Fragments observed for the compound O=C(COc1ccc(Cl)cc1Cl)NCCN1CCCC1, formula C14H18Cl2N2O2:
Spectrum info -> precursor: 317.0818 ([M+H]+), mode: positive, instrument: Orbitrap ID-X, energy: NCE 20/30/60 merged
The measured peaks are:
{"ms2": [[317.0818,80,"C14H19Cl2N2O2+"],[246.0085,83,"C10H10Cl2NO2+"],[210.0319,7,"C10H9ClNO2+"],[174.9713,10,"C7H5Cl2O+"],[85.0519,100,"C4H7NO+"],[84.0805,23,"C5H10N+"],[72.0806,27,"C4H10N+"],[44.0493,6,"C2H6N+"]]}
